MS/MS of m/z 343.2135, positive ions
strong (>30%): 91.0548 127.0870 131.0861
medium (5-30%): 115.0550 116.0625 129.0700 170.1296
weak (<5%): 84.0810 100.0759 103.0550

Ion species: [M+H]+. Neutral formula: C19H26N4O2. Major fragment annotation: 170.1296 C8H16N3O+, 131.0861 C10H11+, 129.0700 C10H9+, 127.0870 C6H11N2O+, 116.0625 C9H8+, 115.0550 C9H7+, 91.0548 C7H7+. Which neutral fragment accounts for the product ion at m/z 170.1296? C11H11NO. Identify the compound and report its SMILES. CC(NC(=O)NC1CC(c2ccccc2)C1)c1nc(C(C)(C)C)no1. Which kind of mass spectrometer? Bruker timsTOF Pro 2. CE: 40 eV. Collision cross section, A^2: 281.2.
